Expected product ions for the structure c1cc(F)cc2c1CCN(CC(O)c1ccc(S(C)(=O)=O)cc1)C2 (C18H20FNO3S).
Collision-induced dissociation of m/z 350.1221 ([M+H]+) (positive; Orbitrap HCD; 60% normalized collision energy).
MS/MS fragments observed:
{"peaks": [[253.1262, 1.00], [162.0713, 0.19, "C10H9FN+"], [135.0604, 0.47, "C9H8F+"], [133.0448, 0.15, "C9H6F+"], [132.0808, 0.13, "C9H10N+"], [130.0651, 0.63, "C9H8N+"], [123.0604, 0.25, "C8H8F+"], [121.0648, 0.15, "C8H9O+"], [115.0542, 0.44, "C9H7+"], [104.0620, 0.57, "C8H8+"], [103.0542, 0.19, "C8H7+"], [91.0542, 0.11, "C7H7+"]]}
